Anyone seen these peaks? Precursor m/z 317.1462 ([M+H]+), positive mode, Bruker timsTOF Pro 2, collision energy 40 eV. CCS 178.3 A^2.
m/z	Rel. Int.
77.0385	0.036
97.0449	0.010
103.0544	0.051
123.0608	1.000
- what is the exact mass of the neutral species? 316.1387
- Formula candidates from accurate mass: C18H18F2N2O (+0.6 ppm), C17H23ClF2O (-5.1 ppm), C13H21FN4O2S (+6.3 ppm), C12H23ClF2N2O3 (+7.6 ppm); 43 CHNOPSFCl formulas within 10 ppm
- Formula: C18H18F2N2O
- Identify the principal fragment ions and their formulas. 123.0608 C8H8F+, 103.0544 C8H7+, 77.0385 C6H5+
- Which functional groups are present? lactam, secondary amine, benzene ring, aryl fluoride
- Structural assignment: Cc1cc(CNC2CCN(c3ccccc3F)C2=O)ccc1F
